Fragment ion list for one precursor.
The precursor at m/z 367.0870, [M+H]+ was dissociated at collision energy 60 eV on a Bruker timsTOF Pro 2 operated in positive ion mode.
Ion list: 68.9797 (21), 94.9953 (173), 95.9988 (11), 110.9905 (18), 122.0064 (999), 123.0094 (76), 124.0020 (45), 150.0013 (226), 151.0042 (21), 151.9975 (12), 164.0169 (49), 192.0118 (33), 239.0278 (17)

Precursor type [M+H]+; M(neutral) = 367.0870 - 1.0073 = 366.0797 Da.
152 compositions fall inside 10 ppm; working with C18H14N4O3S (+2.9 ppm; RDBE 14).
Fragments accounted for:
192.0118 C9H6NO2S+, loss of C9H9N3O
164.0169 C8H6NOS+, loss of C10H9N3O2
150.0013 C7H4NOS+, loss of C11H11N3O2
122.0064 C6H4NS+, loss of C12H11N3O3
Conclusion: 5-methyl-N-[2-(5-methyl-1,3,4-oxadiazol-2-yl)phenyl]-2-(thiophen-2-yl)-1,3-oxazole-4-carboxamide, C18H14N4O3S, c1(C)nnc(-c2ccccc2NC(=O)c2nc(-c3cccs3)oc2C)o1.
